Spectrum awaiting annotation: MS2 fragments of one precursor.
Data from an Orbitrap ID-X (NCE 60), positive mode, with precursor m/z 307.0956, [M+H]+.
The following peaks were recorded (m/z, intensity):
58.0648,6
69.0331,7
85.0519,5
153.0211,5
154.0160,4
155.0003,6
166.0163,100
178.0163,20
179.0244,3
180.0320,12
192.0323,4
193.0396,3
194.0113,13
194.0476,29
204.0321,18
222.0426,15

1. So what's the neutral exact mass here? 306.0884
2. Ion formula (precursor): C14H16ClN4O2+
3. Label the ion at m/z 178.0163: C8H5ClN3+
4. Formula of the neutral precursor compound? C14H15ClN4O2
5. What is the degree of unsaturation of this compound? 9
6. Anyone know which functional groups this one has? amide, aniline nitrogen, nitrile, pyridine, morpholine, aryl chloride
7. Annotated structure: N#Cc1cnc(N2CCOC(C(=O)NC3CC3)C2)c(Cl)c1
